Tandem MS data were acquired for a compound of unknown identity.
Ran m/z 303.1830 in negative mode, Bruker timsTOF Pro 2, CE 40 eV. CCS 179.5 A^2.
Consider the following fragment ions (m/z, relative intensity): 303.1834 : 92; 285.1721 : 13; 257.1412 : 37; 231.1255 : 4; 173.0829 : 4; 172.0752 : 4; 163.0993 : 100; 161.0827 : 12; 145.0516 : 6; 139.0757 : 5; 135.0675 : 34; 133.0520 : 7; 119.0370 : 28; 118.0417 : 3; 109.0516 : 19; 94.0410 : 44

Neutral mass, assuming [M-H]-: 303.1830 + 1.0073 = 304.1903 Da.
How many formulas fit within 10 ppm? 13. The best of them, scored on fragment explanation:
C16H24N4O2 +1.2 ppm, 100%
C14H29N2O3P -4.3 ppm, 93%
C15H29ClN2O2 -4.9 ppm, 92%
C12H20N10 +10.0 ppm, 96%
Evidence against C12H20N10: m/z 285.1721 is matched only by C16H21N4O- from C16H24N4O2.
Of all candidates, C16H24N4O2 explains the product ions best (+1.2 ppm, RDBE 7).
So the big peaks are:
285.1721 C16H21N4O-, loss of water (H2O)
257.1412 C14H17N4O-, loss of C2H6O
163.0993 C8H11N4-, loss of C8H12O2
161.0827 C8H9N4-, loss of C8H14O2
135.0675 C6H7N4-, loss of C10H16O2
133.0520 C6H5N4-, loss of C10H18O2
119.0370 C5H3N4-, loss of C11H20O2
109.0516 C4H5N4-, loss of C12H18O2
94.0410 C4H4N3-, loss of C12H19NO2
Bond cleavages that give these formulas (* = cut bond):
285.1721 *CCCC(C*)CCC(=O)Nc1cncnc1N1CCCC1
163.0993 *Nc1cncnc1N1CCCC1
161.0827 *Nc1cncnc1N1CCCC1
94.0410 *Nc1cncnc1*
The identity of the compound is O=C(CCC1CCCOC1)Nc1cncnc1N1CCCC1, formula C16H24N4O2.
